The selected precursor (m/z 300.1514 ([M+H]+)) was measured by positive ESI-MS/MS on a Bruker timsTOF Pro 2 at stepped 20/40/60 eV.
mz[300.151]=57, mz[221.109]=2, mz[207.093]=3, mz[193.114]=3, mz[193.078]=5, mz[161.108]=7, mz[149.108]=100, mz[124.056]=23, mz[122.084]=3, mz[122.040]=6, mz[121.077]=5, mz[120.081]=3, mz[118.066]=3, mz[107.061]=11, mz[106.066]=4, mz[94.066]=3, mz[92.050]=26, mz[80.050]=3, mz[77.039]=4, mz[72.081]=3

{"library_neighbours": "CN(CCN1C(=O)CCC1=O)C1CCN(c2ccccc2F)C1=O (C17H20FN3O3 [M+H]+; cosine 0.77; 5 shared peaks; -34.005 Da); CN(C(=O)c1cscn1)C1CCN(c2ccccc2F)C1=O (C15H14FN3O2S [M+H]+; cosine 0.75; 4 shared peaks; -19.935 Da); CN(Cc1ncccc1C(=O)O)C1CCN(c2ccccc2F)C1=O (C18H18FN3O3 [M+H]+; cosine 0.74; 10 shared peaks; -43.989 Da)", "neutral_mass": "299.1434", "formula": "C17H18FN3O", "fragments": "149.108 C9H13N2+, 124.056 C7H7FN+, 92.050 C6H6N+", "smiles": "CN(Cc1ccccn1)C1CCN(c2ccccc2F)C1=O"}
